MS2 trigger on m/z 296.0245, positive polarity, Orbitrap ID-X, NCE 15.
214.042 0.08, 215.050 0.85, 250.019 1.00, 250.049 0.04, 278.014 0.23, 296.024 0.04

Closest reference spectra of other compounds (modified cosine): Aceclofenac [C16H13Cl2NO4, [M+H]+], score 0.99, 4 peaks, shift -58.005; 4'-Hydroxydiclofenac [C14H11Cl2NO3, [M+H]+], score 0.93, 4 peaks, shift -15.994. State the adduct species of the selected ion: [M+H]+. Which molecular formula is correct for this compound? C14H11Cl2NO2. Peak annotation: 278.014 C14H10Cl2NO+; 250.019 C13H10Cl2N+; 215.050 C13H10ClN+; 214.042 C13H9ClN+. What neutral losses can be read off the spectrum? H2O (water) to 278.014, CH2O2 (formic acid (or H2O + CO)) to 250.019. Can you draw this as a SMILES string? O=C(O)Cc1ccccc1Nc1c(Cl)cccc1Cl. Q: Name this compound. diclofenac.
